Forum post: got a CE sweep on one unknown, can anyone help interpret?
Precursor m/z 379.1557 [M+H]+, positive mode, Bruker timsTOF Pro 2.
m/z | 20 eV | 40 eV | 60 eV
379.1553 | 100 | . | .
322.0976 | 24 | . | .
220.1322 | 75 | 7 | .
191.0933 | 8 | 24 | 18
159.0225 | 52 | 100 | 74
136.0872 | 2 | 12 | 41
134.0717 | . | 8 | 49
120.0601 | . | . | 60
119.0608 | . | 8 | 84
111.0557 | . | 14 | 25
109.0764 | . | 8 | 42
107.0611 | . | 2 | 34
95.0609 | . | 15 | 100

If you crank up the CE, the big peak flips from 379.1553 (C16H23N6O3S+) to 95.0609 (C5H7N2+).
fragments	322.0976 C13H16N5O3S+; 191.0933 C9H11N4O+; 159.0225 C5H7N2O2S+; 136.0872 C7H10N3+; 134.0717 C7H8N3+; 119.0608 C7H7N2+; 109.0764 C6H9N2+; 107.0611 C6H7N2+
formula	C16H22N6O3S
smiles	Cc1c(S(=O)(=O)NC2CC(=O)N(C3CC3)C2c2ccnn2C)cnn1C
